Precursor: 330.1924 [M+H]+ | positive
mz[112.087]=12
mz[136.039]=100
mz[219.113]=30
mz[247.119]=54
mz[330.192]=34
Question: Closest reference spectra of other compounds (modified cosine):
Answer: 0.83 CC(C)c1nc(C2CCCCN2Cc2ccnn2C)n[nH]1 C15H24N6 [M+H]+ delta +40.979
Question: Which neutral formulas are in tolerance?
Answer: C17H23N5O2 (-0.2 ppm), C12H26F3N5S (-3.0 ppm), C11H29Cl2N7 (-3.1 ppm); 13 CHNOPSFCl formulas within 5 ppm
Question: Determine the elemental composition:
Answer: C17H23N5O2
Question: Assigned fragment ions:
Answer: 219.113 C12H15N2O2+, 136.039 C7H6NO2+, 112.087 C5H10N3+
Question: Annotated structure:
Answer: CCCn1cnnc1C1CCCCN1C(=O)c1ccc(OC)nc1
Question: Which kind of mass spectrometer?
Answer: Orbitrap ID-X
Question: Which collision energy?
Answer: NCE 20
